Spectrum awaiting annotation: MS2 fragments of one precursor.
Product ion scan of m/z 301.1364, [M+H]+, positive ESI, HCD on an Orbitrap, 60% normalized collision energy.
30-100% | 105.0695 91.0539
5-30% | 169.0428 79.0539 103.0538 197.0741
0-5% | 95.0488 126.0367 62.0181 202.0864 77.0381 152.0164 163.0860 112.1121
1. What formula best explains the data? C17H20N2OS
2. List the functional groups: thioether; benzene ring; pyrimidine
3. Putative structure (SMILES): CCSc1nc(=O)n(CCc2ccccc2)c2c1CCC2
